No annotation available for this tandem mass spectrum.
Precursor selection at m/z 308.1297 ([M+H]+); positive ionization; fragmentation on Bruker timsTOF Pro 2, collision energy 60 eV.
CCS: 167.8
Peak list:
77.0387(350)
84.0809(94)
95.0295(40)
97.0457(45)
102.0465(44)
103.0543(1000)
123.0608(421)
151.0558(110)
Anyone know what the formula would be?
C16H18FNO4
Any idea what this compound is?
3-cyclopropyl-2-[(7-fluoro-3,4-dihydro-2H-1-benzopyran-3-yl)formamido]propanoic acid
In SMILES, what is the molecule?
O=C(NC(CC1CC1)C(=O)O)C1COc2cc(F)ccc2C1
